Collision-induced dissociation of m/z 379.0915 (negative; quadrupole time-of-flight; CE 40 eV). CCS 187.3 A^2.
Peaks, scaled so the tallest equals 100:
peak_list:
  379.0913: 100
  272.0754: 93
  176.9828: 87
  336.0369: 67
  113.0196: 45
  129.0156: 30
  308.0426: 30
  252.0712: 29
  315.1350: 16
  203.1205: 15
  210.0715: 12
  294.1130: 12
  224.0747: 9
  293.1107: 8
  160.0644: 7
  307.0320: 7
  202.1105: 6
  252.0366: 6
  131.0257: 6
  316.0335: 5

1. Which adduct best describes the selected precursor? [M-H]-
2. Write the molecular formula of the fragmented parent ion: C18H17F2N2O3S-
3. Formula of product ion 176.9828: C6H3F2O2S-
4. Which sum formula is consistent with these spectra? C18H18F2N2O3S
5. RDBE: 10
6. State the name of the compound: 2,5-difluoro-N-(2-oxo-1-propyl-1,2,3,4-tetrahydroquinolin-6-yl)benzene-1-sulfonamide
7. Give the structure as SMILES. CCCN1C(=O)CCc2cc(NS(=O)(=O)c3cc(F)ccc3F)ccc21
